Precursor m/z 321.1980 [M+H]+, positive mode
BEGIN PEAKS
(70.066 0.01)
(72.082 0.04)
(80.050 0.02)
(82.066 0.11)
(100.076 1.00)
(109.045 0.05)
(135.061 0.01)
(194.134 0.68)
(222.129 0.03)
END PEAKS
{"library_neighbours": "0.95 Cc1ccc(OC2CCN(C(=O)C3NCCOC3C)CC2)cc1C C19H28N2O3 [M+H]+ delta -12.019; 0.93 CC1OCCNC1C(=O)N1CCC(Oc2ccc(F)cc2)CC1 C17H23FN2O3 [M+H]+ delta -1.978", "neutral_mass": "320.1900", "formula": "C18H25FN2O2", "precursor_ion": "C18H26FN2O2+", "smiles": "CC1OCCNC1C(=O)N1CCC(Cc2ccccc2F)CC1", "instrument": "Bruker timsTOF Pro 2", "collision_energy": "40 eV", "ccs": "178.9"}
